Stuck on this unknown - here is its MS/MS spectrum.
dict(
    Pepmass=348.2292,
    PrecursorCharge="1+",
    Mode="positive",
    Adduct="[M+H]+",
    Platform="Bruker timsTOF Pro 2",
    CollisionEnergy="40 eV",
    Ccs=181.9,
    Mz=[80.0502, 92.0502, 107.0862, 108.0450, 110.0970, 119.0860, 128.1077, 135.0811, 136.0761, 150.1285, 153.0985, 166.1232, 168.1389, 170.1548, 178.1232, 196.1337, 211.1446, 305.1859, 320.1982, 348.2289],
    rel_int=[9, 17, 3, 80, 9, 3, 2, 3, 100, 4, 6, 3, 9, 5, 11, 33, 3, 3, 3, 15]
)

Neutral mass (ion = [M+H]+): 348.2292 - 1.0073 = 347.2219 Da.
Mass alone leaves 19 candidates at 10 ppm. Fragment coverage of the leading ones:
C19H29N3O3 +3.0 ppm, 98%
C13H30N7O2P +5.9 ppm, 98%
C12H26FN9O2 +7.4 ppm, 97%
Fragment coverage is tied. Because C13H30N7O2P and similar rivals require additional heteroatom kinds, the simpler C19H29N3O3 is chosen (+3.0 ppm; RDBE 7).
Annotated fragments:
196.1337 C11H18NO2+, loss of C8H12N2O
178.1232 C11H16NO+, loss of C8H14N2O2
170.1548 C10H20NO+, loss of C9H10N2O2
168.1389 C10H18NO+, loss of C9H12N2O2
136.0761 C8H10NO+, loss of C11H20N2O2
110.0970 C7H12N+, loss of C12H18N2O3
108.0450 C6H6NO+, loss of C13H24N2O2
92.0502 C6H6N+, loss of C13H24N2O3
80.0502 C5H6N+, loss of C14H24N2O3
Matched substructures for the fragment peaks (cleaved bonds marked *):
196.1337 *C(=O)C1CCOC1C1CCN(C)CC1
170.1548 *C1CCOC1C1CCN(C)CC1
168.1389 *C1CCOC1C1CCN(C)CC1
136.0761 *Cc1cccnc1OCC
These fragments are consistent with (2R,3S)-N-[(2-ethoxypyridin-3-yl)methyl]-2-(1-methylpiperidin-4-yl)oxolane-3-carboxamide, C19H29N3O3 (CCOc1ncccc1CNC(=O)C1CCOC1C1CCN(C)CC1).
Note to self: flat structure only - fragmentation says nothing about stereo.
